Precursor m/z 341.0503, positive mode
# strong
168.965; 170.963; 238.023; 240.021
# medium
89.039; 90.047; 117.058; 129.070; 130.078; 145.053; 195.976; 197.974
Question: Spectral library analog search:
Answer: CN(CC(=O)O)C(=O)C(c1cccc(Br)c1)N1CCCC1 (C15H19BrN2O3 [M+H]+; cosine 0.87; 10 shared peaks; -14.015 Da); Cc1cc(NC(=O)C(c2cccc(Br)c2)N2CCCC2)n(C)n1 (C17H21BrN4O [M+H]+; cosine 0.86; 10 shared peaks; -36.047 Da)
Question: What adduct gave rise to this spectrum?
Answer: [M+H]+
Question: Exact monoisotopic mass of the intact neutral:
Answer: 340.0423
Question: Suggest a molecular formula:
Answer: C14H17BrN2O3
Question: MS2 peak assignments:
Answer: 238.023 C11H13BrN+, 195.976 C8H7BrN+, 168.965 C7H6Br+, 145.053 C9H7NO+
Question: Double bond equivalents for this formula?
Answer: 7
Question: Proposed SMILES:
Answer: O=C(O)CNC(=O)C(c1cccc(Br)c1)N1CCCC1
Question: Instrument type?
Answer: Bruker timsTOF Pro 2
Question: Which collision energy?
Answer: 60 eV
Question: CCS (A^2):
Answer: 171.9
